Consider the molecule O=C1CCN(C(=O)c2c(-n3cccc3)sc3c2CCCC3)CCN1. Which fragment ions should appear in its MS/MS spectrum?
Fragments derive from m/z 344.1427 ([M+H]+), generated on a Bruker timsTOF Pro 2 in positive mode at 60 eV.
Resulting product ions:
strong (>30%): 202.0692 [C12H12NS+] 187.0456 [C11H9NS+] 174.0381 [C10H8NS+] 169.0888 168.0816 167.0735 154.0663
medium (5-30%): 230.0639 [C13H12NOS+] 201.0608 [C12H11NS+] 200.0533 [C12H10NS+] 186.0385 [C11H8NS+] 185.0423 [C12H9S+] 173.0320 163.0223 [C9H7OS+] 161.0312 [C9H7NS+] 147.0270 [C9H7S+] 141.0707 135.0272 [C8H7S+] 110.0069 91.0553
